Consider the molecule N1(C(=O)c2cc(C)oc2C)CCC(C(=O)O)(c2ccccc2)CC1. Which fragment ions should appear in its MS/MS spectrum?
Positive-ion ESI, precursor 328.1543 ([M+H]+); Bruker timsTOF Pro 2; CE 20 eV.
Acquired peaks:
m/z	relative abundance (%)	Annotation
123.0449	100	C7H7O2+
160.1129	16	C11H14N+
188.1076	4	C12H14NO+
282.1493	20	C18H20NO2+
328.1546	48	C19H22NO4+
